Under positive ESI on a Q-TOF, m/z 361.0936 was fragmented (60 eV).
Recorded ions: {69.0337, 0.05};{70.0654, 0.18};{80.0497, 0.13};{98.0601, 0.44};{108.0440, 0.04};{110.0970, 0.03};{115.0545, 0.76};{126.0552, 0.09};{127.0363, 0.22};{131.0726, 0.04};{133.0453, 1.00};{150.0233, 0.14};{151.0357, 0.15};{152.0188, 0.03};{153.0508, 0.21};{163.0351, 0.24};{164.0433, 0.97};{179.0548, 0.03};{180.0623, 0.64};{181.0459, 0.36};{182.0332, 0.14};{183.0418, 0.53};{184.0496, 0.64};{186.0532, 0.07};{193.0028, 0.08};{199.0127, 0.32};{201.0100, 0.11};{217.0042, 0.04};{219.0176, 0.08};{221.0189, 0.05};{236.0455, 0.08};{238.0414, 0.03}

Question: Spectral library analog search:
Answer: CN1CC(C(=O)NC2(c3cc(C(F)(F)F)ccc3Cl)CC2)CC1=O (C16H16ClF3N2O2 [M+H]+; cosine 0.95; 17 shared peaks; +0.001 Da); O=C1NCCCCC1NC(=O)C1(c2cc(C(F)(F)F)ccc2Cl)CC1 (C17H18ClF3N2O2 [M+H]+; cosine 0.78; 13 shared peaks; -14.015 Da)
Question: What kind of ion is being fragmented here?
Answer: [M+H]+
Question: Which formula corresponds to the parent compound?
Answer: C16H16ClF3N2O2
Question: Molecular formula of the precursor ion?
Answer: C16H17ClF3N2O2+
Question: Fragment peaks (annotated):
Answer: 184.0496 C10H7F3+, 183.0418 C10H6F3+, 180.0623 C10H8F2N+, 164.0433 C10H6F2+, 115.0545 C9H7+
Question: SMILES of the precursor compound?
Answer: O=C1CC(C(=O)NC2(c3cc(C(F)(F)F)ccc3Cl)CC2)CCN1
